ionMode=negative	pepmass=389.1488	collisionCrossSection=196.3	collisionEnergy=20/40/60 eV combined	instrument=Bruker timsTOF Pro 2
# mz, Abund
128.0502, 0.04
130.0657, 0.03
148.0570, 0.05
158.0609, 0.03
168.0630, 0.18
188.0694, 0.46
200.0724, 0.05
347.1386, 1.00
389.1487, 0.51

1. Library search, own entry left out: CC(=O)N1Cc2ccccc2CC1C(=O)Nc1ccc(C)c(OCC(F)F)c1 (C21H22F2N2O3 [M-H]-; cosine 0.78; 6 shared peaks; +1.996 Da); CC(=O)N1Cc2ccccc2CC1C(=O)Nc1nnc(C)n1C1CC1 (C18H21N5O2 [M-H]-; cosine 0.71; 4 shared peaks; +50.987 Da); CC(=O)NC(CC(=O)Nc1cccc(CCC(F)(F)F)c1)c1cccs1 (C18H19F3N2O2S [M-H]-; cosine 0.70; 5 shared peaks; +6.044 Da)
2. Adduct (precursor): [M-H]-
3. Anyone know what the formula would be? C21H21F3N2O2
4. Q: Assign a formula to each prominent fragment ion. 347.1386 C19H18F3N2O-, 188.0694 C9H9F3N-, 168.0630 C9H8F2N-
5. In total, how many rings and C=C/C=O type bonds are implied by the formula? 11
6. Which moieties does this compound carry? amide, benzene ring, trifluoromethyl
7. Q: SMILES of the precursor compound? C(F)(F)(F)CCc1cccc(NC(=O)C2Cc3ccccc3CN2C(C)=O)c1
